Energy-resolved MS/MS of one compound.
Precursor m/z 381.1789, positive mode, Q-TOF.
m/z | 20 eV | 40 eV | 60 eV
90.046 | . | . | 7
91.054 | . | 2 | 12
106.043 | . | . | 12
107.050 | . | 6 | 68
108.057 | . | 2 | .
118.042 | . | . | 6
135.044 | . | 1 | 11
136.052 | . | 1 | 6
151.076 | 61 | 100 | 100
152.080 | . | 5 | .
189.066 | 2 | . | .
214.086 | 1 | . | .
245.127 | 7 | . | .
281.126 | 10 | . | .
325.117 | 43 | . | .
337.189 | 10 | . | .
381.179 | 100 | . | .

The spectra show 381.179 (C20H26N2NaO4+) as the strongest signal at low energy, with 151.076 (C9H11O2+) taking its place at high energy.
{"adduct": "[M+Na]+", "fragments": "325.117 C16H18N2NaO4+; 281.126 C15H18N2NaO2+; 151.076 C9H11O2+; 135.044 C8H7O2+; 107.050 C7H7O+; 106.043 C7H6O+; 91.054 C7H7+", "formula": "C20H26N2O4", "smiles": "COc1ccc(COC(=O)c2cc(C3CC3)n(C(C)(C)C)n2)cc1OC"}
